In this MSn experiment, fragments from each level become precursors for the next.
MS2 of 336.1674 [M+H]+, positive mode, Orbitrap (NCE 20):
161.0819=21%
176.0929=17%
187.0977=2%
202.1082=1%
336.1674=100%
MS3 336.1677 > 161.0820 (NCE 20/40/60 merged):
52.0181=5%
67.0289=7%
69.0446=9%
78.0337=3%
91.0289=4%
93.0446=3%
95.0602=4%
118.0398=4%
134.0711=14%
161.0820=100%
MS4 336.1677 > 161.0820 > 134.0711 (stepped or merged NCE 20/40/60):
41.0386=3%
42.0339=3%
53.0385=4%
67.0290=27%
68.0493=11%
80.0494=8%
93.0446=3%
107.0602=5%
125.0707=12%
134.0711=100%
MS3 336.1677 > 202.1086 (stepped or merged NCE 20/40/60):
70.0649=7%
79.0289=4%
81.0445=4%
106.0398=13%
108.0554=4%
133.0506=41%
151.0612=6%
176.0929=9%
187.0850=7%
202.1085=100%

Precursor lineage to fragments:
C16H18N9+ -(C8H9N5)-> C8H9N4+ -(CHN)-> C7H8N3+
C16H18N9+ -(C6H6N4)-> C10H12N5+
Formula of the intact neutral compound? C16H17N9
Can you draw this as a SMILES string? c12ccnn1ccc(N1CCN(c3ncnc4c3ncn4C)CC1)n2
